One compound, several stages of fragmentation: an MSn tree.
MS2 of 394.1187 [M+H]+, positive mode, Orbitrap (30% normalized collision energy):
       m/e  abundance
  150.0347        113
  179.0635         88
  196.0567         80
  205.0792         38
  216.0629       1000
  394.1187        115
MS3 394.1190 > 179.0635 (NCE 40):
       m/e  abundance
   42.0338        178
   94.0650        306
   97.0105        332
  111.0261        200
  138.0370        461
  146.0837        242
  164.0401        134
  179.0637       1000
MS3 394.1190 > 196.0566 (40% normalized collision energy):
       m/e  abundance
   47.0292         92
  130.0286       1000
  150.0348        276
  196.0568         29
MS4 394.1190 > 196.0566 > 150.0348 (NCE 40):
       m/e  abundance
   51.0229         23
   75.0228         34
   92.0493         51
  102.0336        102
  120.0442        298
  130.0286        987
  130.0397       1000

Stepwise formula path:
C19H19F3N3OS+ -(C10H8F3NO)-> C9H11N2S+
C19H19F3N3OS+ -(C9H11FN2S)-> C10H8F2NO+ -(C2H3F)-> C8H5FNO+
formula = C19H18F3N3OS
smiles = Cc1nn(CCNC(=O)c2ccccc2C(F)(F)F)c(C)c1-c1cccs1
